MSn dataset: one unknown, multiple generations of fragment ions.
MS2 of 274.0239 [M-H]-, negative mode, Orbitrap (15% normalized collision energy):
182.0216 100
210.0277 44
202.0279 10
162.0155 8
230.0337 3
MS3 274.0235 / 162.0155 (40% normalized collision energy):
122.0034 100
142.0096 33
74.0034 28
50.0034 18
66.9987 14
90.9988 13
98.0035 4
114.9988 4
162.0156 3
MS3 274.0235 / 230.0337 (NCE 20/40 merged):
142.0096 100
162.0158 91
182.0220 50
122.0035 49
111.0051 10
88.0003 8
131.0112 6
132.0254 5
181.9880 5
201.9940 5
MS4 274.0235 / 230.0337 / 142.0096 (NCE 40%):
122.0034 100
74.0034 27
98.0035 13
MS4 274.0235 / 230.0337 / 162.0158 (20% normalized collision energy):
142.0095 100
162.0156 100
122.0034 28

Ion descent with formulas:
C10H4F4N3O2-, minus CO2 gives C9H4F4N3-
Formula	C10H5F4N3O2
Smiles	O=C(O)c1nnn(-c2ccccc2F)c1C(F)(F)F
Name	1-(2-fluorophenyl)-5-(trifluoromethyl)-1H-1,2,3-triazole-4-carboxylic acid
